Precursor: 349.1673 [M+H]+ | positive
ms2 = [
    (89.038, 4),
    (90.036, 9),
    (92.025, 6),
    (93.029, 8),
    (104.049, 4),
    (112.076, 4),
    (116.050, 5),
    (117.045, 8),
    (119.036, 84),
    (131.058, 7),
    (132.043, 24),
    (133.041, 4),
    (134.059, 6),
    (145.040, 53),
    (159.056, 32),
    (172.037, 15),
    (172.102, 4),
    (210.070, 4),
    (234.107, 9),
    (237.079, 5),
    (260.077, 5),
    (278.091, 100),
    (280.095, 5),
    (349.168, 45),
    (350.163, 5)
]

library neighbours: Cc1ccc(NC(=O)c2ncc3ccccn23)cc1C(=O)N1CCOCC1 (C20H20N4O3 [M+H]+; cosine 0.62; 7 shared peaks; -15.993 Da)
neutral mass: 348.1586
candidate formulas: C20H20N4O2 (+4.0 ppm), C25H20N2 (-7.5 ppm), C9H22F2N6O6 (+9.0 ppm); 58 CHNOPSFCl formulas within 10 ppm
formula: C20H20N4O2
precursor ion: C20H21N4O2+
smiles: O=C(Nc1ccccc1CN1CCCC1)c1n[nH]c2ccccc2c1=O
name: 4-oxo-N-{2-[(pyrrolidin-1-yl)methyl]phenyl}-1,4-dihydrocinnoline-3-carboxamide
instrument: Bruker timsTOF Pro 2
collision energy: stepped 20/40/60 eV
ccs: 183.4
